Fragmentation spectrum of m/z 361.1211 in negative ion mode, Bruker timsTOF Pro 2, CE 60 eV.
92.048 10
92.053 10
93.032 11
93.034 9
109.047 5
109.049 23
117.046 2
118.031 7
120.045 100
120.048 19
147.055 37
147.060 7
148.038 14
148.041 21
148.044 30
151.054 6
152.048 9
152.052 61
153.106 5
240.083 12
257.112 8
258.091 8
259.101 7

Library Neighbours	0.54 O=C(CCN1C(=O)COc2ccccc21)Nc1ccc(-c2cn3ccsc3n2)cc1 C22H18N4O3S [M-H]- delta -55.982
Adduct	[M+HCOO]-
Formula	C17H17FN2O3
Smiles	Cc1cc(C(=O)NCc2cccc(OCC(N)=O)c2)ccc1F
